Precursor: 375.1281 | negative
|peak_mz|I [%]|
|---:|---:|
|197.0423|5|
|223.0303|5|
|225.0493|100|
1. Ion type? [M-H]-
2. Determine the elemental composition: C21H20N4OS
3. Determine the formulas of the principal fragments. 225.0493 C13H9N2S-
4. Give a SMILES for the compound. c1cccc(-n2cc(C(=O)NCc3ccc(C)n3C)c(-c3cccs3)n2)c1
5. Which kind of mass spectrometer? Bruker timsTOF Pro 2
6. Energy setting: 40 eV
7. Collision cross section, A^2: 198.9
